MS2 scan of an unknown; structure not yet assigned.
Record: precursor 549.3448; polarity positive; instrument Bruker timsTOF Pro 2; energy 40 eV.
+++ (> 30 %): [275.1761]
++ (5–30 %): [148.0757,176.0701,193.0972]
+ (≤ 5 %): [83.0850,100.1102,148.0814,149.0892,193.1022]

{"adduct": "[2M+H]+", "formula": "C16H22N2O2", "smiles": "CC(=O)Nc1ccc(CC(=O)NC2CCCCC2)cc1"}
